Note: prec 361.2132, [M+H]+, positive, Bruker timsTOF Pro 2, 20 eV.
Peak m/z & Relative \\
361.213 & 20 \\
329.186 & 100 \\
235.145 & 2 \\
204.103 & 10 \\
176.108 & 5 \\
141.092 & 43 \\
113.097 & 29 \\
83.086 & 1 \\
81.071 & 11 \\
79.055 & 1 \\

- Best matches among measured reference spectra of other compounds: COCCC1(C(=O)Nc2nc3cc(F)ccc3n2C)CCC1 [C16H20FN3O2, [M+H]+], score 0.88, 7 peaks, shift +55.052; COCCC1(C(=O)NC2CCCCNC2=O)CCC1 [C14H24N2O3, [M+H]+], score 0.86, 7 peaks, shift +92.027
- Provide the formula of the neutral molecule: C20H28N2O4
- What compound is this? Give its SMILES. COCCC1(C(=O)NCc2cccc(NC(=O)C3CCCO3)c2)CCC1
